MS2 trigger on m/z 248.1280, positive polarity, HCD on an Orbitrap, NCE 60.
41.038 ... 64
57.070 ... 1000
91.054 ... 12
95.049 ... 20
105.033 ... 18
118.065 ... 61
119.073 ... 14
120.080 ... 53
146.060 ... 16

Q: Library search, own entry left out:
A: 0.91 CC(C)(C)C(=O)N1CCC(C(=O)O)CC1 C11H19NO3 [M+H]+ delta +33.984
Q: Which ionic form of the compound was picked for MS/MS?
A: [M+H]+
Q: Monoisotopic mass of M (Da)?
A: 247.1208
Q: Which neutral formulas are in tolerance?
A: C14H17NO3 (-0.5 ppm), C9H18ClN5O (+3.0 ppm), C7H17N7OS (-3.3 ppm); 6 CHNOPSFCl formulas within 5 ppm
Q: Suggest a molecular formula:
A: C14H17NO3
Q: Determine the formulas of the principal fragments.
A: 120.080 C8H10N+; 118.065 C8H8N+; 57.070 C4H9+; 41.038 C3H5+
Q: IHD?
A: 7
Q: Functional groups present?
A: carboxylic acid, amide, benzene ring
Q: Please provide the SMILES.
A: CC(C)(C)C(=O)N1CCc2cc(C(=O)O)ccc21
